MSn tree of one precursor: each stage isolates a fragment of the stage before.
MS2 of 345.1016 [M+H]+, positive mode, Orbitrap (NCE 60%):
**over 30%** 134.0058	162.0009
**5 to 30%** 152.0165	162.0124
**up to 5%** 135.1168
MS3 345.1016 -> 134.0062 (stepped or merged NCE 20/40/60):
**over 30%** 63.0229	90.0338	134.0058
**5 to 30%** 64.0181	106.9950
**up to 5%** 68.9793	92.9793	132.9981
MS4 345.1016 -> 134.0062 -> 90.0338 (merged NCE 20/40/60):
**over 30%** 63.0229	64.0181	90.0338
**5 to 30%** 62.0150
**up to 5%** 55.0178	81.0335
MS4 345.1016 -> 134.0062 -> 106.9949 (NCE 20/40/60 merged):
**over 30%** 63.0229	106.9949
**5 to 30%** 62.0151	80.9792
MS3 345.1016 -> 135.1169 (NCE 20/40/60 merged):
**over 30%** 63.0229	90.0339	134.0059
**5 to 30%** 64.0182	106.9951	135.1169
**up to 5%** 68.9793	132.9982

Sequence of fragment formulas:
C16H17N4O3S+ -(C9H13N3O3)-> C7H4NS+ -(CS)-> C6H4N+
C16H17N4O3S+ -(C9H13N3O3)-> C7H4NS+ -(CHN)-> C6H3S+
{"formula": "C16H16N4O3S", "smiles": "CN1C(=O)NC2(CCN(C(=O)c3ccc4ncsc4c3)CC2)C1=O"}
